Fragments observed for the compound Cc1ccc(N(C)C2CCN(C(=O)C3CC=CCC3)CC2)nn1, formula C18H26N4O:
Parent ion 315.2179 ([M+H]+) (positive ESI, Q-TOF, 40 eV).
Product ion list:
#1 77.039 = 3 = C6H5+
#2 79.054 = 19 = C6H7+
#3 81.070 = 100 = C6H9+
#4 82.065 = 5 = C5H8N+
#5 84.081 = 71 = C5H10N+
#6 95.060 = 4 = C5H7N2+
#7 109.065 = 3 = C7H9O+
#8 110.061 = 2 = C6H8NO+
#9 124.087 = 90 = C6H10N3+
#10 126.103 = 4
#11 136.087 = 5 = C7H10N3+
#12 190.133 = 3 = C11H16N3+
#13 207.161 = 13 = C11H19N4+
#14 315.218 = 2 = C18H27N4O+
